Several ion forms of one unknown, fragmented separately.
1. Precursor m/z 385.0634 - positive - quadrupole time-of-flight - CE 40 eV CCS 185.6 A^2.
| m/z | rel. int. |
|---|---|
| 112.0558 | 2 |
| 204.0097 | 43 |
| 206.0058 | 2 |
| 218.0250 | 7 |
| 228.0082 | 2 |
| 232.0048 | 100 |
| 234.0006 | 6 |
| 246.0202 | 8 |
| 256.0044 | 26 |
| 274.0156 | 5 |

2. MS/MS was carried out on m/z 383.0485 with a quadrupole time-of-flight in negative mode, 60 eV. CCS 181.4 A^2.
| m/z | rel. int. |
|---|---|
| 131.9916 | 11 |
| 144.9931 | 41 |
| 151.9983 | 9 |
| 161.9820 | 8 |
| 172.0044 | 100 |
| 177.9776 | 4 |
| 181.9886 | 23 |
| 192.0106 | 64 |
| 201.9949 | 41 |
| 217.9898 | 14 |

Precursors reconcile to 384.0561 from 385.0634 as [M+H]+, 384.0558 from 383.0485 as [M-H]-.
1. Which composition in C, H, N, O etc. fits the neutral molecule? C17H12F4N2O2S
2. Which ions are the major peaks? from the [M+H]+ precursor, 274.0156 C11H7F3NO2S+, 256.0044 C11H5F3NOS+, 218.0250 C9H7F3NS+
3. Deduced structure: O=C(CC1Sc2ccc(C(F)(F)F)cc2NC1=O)Nc1ccc(F)cc1
